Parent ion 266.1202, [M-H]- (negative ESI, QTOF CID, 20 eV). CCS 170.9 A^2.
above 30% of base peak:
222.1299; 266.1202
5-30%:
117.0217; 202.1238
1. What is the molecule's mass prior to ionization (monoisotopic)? 267.1271
2. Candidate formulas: C14H18FNO3 (+1.5 ppm), C11H19F2NO4 (-2.8 ppm), C9H22ClN5S (-3.6 ppm), C17H17NO2 (+5.8 ppm); 16 CHNOPSFCl formulas within 10 ppm
3. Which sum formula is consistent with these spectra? C14H18FNO3
4. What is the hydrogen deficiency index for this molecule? 6
5. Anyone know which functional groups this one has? carboxylic acid; amide; benzene ring; aryl fluoride
6. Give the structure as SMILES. CCC(C)(CC)NC(=O)c1ccc(C(=O)O)cc1F
